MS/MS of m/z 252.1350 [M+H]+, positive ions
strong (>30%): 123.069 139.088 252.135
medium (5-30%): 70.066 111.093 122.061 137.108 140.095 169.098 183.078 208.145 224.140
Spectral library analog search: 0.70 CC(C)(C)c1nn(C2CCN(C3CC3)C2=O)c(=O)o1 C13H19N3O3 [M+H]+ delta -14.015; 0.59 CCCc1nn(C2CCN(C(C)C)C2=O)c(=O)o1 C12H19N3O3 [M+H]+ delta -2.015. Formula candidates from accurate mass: C12H17N3O3 (+2.9 ppm), C10H22NO4P (-3.7 ppm), C7H18ClN7O (+6.3 ppm), C10H14FN7 (-7.0 ppm), C12H20ClF2N (+9.9 ppm); 9 CHNOPSFCl formulas within 10 ppm. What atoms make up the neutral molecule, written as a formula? C12H17N3O3. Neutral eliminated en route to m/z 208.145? CO2. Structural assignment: CCCc1nn(C2CCN(C3CC3)C2=O)c(=O)o1. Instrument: Bruker timsTOF Pro 2. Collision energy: 20 eV. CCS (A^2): 155.8.
